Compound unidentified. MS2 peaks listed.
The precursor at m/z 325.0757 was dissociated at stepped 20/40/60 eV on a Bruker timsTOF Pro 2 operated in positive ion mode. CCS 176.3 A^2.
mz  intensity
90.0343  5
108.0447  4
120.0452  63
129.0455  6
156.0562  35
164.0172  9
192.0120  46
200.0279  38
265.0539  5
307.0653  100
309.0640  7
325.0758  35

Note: [M+H]+ assumed; M = 325.0757 - 1.0073 = 324.0684 Da.
Accurate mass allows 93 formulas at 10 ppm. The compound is C16H12N4O2S (+1.0 ppm, 13 rings plus double bonds).
The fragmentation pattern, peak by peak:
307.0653 C16H11N4OS+, loss of water (H2O)
265.0539 C14H9N4S+, loss of C2H4O2
192.0120 C9H6NO2S+, loss of C7H7N3
164.0172 C8H6NOS+, loss of C8H7N3O
Each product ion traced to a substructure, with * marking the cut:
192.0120 *C(=O)c1csc(-c2ccc(C)o2)n1
164.0172 *c1csc(-c2ccc(C)o2)n1
Assigned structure Cc1ccc(-c2nc(C(=O)Nc3cccc4cn[nH]c34)cs2)o1; molecular formula C16H12N4O2S.
